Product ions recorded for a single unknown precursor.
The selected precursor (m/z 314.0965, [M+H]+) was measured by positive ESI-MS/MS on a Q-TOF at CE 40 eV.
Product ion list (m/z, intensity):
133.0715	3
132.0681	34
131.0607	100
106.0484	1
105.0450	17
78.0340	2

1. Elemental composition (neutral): C16H15N3O2S
2. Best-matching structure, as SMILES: CONC(=O)c1ccccc1SCc1cn2ccccc2n1
